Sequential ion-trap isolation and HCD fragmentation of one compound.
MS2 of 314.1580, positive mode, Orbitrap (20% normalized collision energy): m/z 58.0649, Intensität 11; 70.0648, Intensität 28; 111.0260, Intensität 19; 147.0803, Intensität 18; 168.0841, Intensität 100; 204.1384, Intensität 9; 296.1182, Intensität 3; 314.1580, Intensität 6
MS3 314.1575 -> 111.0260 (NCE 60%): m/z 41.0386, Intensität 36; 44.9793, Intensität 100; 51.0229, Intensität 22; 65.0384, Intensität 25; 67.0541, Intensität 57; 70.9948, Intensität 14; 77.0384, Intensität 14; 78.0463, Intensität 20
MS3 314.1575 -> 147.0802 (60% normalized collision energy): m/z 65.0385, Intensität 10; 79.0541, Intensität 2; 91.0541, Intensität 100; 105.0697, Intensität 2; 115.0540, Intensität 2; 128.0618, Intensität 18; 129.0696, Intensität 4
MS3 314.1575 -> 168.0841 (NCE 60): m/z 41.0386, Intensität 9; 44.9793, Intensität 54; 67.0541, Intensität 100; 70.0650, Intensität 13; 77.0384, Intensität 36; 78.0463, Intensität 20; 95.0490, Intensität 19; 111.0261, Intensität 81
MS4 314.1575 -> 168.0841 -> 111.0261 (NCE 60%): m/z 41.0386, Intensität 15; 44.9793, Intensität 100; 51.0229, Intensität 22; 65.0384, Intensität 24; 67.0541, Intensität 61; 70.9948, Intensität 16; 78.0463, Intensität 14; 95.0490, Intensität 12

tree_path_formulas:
C19H24NOS+ -(C13H17NO)-> C6H7S+
C19H24NOS+ -(C9H13NS)-> C10H11O+
C19H24NOS+ -(C10H10O)-> C9H14NS+ -(C3H7N)-> C6H7S+
Ionization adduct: [M+H]+. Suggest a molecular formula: C19H23NOS. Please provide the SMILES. O=C(CCCc1ccccc1)N(CCc1cccs1)C1CC1.
